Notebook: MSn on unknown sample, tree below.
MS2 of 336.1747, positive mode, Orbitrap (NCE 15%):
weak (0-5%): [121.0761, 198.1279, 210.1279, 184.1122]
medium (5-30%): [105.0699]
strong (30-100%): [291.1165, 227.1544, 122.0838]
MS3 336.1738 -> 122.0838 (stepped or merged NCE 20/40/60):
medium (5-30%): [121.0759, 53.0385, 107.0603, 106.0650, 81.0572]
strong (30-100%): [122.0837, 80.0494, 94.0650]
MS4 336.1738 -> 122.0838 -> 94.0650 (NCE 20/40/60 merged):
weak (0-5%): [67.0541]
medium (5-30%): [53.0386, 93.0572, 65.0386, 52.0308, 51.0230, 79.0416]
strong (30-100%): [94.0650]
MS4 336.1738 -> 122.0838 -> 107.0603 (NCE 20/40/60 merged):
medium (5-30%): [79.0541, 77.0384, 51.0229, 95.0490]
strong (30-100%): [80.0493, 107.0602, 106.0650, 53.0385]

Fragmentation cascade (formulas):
C17H26N3O2S+ -(C10H16NO2S)-> C7H10N2+ -(CH2N)-> C6H8N+
C17H26N3O2S+ -(C10H16NO2S)-> C7H10N2+ -(CH3)-> C6H7N2+
- Which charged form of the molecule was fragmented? [M+H]+
- Which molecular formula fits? C17H25N3O2S
- Which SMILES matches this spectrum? Cc1cccc(CS(=O)(=O)NCC(c2cccn2C)N(C)C)c1
